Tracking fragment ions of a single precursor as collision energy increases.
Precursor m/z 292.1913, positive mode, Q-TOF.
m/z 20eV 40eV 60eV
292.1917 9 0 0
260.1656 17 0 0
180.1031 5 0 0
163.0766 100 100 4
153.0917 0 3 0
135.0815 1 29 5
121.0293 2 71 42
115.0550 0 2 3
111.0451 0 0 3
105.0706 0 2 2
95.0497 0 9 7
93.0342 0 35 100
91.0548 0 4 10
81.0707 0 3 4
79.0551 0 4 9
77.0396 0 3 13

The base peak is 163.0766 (C10H11O2+) when the collision energy is low and 93.0342 (C6H5O+) when it is high.
What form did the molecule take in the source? [M+H]+. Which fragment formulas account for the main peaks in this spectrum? 260.1656 C16H22NO2+, 163.0766 C10H11O2+, 135.0815 C9H11O+, 121.0293 C7H5O2+, 93.0342 C6H5O+, 91.0548 C7H7+, 77.0396 C6H5+. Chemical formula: C17H25NO3. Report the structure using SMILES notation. CCCOc1cccc(C(=O)NCC2(COC)CCC2)c1. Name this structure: N-{[1-(methoxymethyl)cyclobutyl]methyl}-3-propoxybenzamide.
